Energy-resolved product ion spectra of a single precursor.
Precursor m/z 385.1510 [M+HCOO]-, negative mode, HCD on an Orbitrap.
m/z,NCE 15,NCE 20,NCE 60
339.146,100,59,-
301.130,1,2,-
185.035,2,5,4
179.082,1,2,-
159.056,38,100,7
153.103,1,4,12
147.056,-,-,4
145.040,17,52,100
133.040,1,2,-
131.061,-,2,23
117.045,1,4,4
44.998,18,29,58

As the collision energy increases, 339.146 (C18H19N4O3-) gives way to 145.040 (C8H5N2O-) as the dominant ion.
Annotate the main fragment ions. 339.146 C18H19N4O3-; 159.056 C9H7N2O-; 153.103 C8H13N2O-; 145.040 C8H5N2O-; 131.061 C8H7N2-
Which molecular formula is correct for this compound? C18H20N4O3
Can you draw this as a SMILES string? C(=O)(NC1CC1)C1CCCN1C(=O)Cn1c(=O)cnc2ccccc21
